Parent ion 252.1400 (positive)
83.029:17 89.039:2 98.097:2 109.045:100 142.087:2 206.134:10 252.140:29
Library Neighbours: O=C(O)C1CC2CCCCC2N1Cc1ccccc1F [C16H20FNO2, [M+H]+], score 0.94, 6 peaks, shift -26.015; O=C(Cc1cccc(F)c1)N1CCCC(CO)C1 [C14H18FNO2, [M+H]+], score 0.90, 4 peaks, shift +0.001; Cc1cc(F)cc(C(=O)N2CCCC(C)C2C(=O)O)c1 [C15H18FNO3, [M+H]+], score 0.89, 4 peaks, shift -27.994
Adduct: [M+H]+
Formula: C14H18FNO2
Fragments: 206.134 C13H17FN+; 109.045 C7H6F+
Rdbe: 6
Smiles: OC(=O)C1CC(C)CCN1Cc1ccccc1F
Instrument: Bruker timsTOF Pro 2
Collision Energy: 20/40/60 eV combined
Ccs: 152.9
